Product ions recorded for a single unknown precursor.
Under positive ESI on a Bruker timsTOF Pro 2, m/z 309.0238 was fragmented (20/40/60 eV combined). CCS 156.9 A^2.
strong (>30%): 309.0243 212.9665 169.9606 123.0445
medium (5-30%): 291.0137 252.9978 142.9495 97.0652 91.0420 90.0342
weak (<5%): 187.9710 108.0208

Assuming [M+H]+, what neutral mass results? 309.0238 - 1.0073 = 308.0165 Da.
Elemental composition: C13H13BrN2O2, +1.6 ppm, RDBE 8.
Proposed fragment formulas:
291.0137 C13H12BrN2O+, loss of water (H2O)
252.9978 C10H10BrN2O+, loss of C3H4O
212.9665 C7H6BrN2O+, loss of C6H8O
169.9606 C6H5BrN+, loss of C7H9NO2
123.0445 C7H7O2+, loss of C6H7BrN2
Portions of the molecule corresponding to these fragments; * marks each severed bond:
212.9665 *C(=O)Nc1ncc(C)cc1Br
169.9606 *c1ncc(C)cc1Br
123.0445 *C(=O)c1ccc(CC)o1
Candidate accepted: CCc1ccc(C(=O)Nc2ncc(C)cc2Br)o1, C13H13BrN2O2.
